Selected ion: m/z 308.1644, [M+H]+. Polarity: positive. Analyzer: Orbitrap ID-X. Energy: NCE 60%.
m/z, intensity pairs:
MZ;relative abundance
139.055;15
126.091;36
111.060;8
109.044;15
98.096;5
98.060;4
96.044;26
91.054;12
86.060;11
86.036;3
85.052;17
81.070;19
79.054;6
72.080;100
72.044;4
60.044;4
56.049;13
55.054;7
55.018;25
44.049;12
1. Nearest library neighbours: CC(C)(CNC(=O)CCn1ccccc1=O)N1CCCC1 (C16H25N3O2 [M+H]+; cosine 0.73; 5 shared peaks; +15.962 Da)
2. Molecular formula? C17H22FNO3
3. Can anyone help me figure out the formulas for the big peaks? 126.091 C7H12NO+; 96.044 C5H6NO+; 72.080 C4H10N+
4. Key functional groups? amide, benzene ring, morpholine, aryl fluoride
5. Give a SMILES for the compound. Cc1ccc(F)c(OCC(=O)N2CCOC3CCCCC32)c1
